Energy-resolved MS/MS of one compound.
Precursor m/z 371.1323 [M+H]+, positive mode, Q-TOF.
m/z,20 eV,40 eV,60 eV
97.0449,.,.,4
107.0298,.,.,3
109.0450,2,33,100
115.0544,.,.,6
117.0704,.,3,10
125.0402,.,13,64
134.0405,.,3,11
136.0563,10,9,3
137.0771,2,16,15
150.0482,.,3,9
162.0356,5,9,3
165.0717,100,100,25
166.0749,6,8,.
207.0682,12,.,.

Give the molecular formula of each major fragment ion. 207.0682 C9H8FN4O+; 134.0405 C8H5FN+; 125.0402 C7H6FO+; 117.0704 C9H9+; 109.0450 C7H6F+
Suggest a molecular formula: C19H16F2N4O2
Q: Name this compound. N-(8-fluoro-2,3,4,5-tetrahydro-1-benzoxepin-5-yl)-1-(4-fluorophenyl)-1H-1,2,3-triazole-4-carboxamide
Predicted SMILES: O=C(NC1CCCOc2cc(F)ccc21)c1cn(-c2ccc(F)cc2)nn1
